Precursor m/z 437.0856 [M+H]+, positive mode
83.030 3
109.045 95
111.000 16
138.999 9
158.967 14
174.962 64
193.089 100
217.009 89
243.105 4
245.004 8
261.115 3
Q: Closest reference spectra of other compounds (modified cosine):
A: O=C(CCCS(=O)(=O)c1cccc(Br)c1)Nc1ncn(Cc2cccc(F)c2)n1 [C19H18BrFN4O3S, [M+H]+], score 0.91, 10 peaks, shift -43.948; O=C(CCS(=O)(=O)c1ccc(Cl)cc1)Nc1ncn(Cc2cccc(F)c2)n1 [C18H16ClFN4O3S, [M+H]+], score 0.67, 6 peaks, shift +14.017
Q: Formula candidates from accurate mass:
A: C14H21ClF4N4OS2 (+0.4 ppm), C19H18ClFN4O3S (+2.5 ppm), C17H14F2N6O4S (+4.1 ppm), C12H14F6N6O3S (+7.1 ppm); 331 CHNOPSFCl formulas within 10 ppm
Q: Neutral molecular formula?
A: C19H18ClFN4O3S
Q: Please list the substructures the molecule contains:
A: amide; sulfone; benzene ring; aryl fluoride; aryl chloride
Q: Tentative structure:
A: c1ccc(F)cc1Cn1cnc(NC(=O)CCCS(=O)(=O)c2ccc(Cl)cc2)n1
Q: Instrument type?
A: Bruker timsTOF Pro 2
Q: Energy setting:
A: 40 eV
Q: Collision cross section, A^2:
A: 204.6
